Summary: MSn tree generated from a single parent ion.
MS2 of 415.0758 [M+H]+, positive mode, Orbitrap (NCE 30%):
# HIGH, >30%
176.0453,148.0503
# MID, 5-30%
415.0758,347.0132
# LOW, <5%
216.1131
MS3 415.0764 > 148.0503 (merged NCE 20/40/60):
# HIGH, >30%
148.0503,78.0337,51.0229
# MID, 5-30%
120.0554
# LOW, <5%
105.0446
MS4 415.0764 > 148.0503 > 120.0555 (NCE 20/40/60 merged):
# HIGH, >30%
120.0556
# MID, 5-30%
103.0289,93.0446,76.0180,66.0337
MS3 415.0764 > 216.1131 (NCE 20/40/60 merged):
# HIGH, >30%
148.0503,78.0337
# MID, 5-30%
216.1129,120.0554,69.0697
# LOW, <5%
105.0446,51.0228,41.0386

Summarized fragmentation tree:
C19H20BrN4O2+ -(C12H14BrNO)-> C7H6N3O+ -(CO)-> C6H6N3+
C19H20BrN4O2+ -(C7H6BrNO)-> C12H14N3O+
Question: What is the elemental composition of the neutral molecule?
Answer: C19H19BrN4O2
Question: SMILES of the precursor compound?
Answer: O=C(Cn1c(=O)n(C2CCCC2)c2ncccc21)Nc1ccc(Br)cc1
Question: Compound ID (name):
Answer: N-(4-BROMOPHENYL)-2-{3-CYCLOPENTYL-2-OXO-1H,2H,3H-IMIDAZO[4,5-B]PYRIDIN-1-YL}ACETAMIDE
